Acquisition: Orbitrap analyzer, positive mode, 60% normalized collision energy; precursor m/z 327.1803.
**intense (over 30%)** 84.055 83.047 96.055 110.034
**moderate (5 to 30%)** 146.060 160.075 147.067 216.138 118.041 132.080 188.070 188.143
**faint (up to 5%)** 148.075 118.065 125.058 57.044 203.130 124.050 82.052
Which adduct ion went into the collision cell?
[M+H]+
Neutral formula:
C18H22N4O2
Deduced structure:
CC(C)CCn1ccc2c(OCC(=O)Nc3ncc[nH]3)cccc21
